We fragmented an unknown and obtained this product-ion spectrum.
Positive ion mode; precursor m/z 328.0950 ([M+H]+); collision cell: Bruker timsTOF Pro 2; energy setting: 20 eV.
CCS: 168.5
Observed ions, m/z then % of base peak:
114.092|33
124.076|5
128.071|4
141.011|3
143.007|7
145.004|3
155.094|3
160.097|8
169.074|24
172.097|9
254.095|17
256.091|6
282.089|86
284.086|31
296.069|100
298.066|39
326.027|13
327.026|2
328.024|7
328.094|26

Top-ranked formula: C15H18ClNO5. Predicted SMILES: O=C(O)C1(COC)CCCN1C(=O)COc1ccccc1Cl. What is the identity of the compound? 1-[2-(2-chlorophenoxy)acetyl]-2-(methoxymethyl)pyrrolidine-2-carboxylic acid.
